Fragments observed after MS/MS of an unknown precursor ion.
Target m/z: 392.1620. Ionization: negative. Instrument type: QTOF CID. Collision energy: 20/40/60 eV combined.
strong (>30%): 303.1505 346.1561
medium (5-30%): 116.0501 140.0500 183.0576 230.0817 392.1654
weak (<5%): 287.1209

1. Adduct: [M+HCOO]-
2. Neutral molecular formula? C21H21N3O2
3. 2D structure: CCn1cc(C(=O)N2Cc3ccccc3CC2C(N)=O)c2ccccc21
